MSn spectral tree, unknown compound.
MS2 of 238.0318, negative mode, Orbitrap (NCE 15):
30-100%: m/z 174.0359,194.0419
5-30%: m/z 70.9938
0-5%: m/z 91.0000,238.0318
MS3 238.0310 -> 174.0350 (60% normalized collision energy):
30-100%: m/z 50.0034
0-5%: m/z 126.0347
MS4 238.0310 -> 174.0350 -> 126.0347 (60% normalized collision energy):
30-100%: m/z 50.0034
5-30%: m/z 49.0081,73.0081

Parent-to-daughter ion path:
C11H6F2NO3- -(CHFO2)-> C10H5FNO- -(CHFO)-> C9H4N-
1. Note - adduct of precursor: [M-H]-
2. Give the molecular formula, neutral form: C11H7F2NO3
3. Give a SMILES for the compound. c1(-c2ccccc2)nc(C(F)F)c(C(=O)O)o1
